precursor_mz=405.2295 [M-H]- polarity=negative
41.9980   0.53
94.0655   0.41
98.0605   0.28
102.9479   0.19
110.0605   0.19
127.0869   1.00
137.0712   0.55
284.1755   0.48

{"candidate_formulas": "C16H31F5N4O2 (+0.1 ppm), C24H30N4O2 (-0.2 ppm), C19H33F3N4S (-2.5 ppm); 29 CHNOPSFCl formulas within 5 ppm", "formula": "C24H30N4O2", "fragments": "284.1755 C17H22N3O-; 110.0605 C6H8NO-; 98.0605 C5H8NO-; 41.9980 CNO-", "smiles": "O=C(NCCc1c[nH]c2ccc(C)cc12)C1CCCN(C(=O)c2[nH]c(C)cc2C)C1", "name": "1-(3,5-DIMETHYL-1H-PYRROLE-2-CARBONYL)-N-[2-(5-METHYL-1H-INDOL-3-YL)ETHYL]PIPERIDINE-3-CARBOXAMIDE", "instrument": "Orbitrap ID-X", "collision_energy": "NCE 60%"}
